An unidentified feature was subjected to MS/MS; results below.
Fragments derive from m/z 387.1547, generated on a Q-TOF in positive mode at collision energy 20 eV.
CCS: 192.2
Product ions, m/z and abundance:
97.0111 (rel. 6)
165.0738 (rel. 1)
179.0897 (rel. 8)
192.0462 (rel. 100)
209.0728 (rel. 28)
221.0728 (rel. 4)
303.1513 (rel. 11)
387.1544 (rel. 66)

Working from [M+H]+: M = 387.1547 - 1.0073 = 386.1474 Da.
Taking C21H23FN2O2S from the 122 candidates at 10 ppm (+2.6 ppm error, RDBE 11).
Going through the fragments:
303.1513 C17H20FN2O2+, loss of C4H4S
221.0728 C11H10FN2O2+, loss of C10H14S
209.0728 C10H10FN2O2+, loss of C11H14S
192.0462 C10H7FNO2+, loss of C11H17NS
97.0111 C5H5S+, loss of C16H19FN2O2
Identified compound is 7-fluoro-2-oxo-N-{[1-(thiophen-2-yl)cyclohexyl]methyl}-1,2,3,4-tetrahydroquinoline-6-carboxamide; C21H23FN2O2S; C1(CNC(=O)c2cc3c(cc2F)NC(=O)CC3)(c2cccs2)CCCCC1
